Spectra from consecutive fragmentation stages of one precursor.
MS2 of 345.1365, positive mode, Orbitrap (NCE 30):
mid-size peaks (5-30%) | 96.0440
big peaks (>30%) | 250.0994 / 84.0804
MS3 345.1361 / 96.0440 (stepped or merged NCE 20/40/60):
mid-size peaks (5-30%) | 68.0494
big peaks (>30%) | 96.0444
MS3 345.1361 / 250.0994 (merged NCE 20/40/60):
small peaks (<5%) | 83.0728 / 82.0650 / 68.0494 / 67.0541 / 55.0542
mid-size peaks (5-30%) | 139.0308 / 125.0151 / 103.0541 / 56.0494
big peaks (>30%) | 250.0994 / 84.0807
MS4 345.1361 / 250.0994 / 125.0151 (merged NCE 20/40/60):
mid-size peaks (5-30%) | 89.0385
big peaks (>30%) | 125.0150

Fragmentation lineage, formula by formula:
C19H22ClN2O2+, minus C14H16ClNO gives C5H6NO+
C19H22ClN2O2+, minus C5H5NO gives C14H17ClNO+, minus C7H11NO gives C7H6Cl+
Precursor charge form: [M+H]+
Best-fit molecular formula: C19H21ClN2O2
Structure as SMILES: O=C(CCc1cccc(Cl)c1)N1CCCC(Oc2ccncc2)C1
